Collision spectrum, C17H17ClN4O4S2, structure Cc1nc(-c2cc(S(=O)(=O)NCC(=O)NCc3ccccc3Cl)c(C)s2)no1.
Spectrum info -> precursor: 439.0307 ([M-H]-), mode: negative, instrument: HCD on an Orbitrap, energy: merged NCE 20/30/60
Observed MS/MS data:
41.0141(3%) "CHN2-";
41.9982(6%) "CNO-";
63.9621(5%) "O2S-";
83.0247(100%) "C3H3N2O-";
124.0222(8%);
132.0564(3%);
135.0016(4%) "C6H3N2S-";
137.0175(13%) "C6H5N2S-";
150.9967(9%);
151.0202(4%);
152.0279(3%);
153.0125(13%);
166.0441(12%);
184.0181(6%);
195.0326(6%) "C9H8ClN2O-";
197.0483(28%) "C9H10ClN2O-";
291.0362(7%);
333.0579(68%);
397.0195(31%) "C15H14ClN4O3S2-";
439.0301(45%) "C17H16ClN4O4S2-"
